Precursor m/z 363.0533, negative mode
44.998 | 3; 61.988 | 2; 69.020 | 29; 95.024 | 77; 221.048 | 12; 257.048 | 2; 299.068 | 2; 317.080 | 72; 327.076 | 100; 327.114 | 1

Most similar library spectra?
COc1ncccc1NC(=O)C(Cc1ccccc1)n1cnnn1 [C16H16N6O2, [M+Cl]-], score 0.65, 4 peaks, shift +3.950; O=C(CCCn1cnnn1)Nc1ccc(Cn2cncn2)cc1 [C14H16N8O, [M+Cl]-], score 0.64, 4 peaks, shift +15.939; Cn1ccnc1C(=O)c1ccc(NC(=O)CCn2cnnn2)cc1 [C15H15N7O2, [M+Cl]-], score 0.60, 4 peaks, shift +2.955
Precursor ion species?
[M+Cl]-
State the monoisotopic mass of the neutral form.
328.0839
Which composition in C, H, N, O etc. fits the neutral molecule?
C15H13ClN6O
Give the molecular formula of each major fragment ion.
327.076 C15H12ClN6O-; 69.020 CHN4-
Which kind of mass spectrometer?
Orbitrap ID-X
Collision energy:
NCE 15%
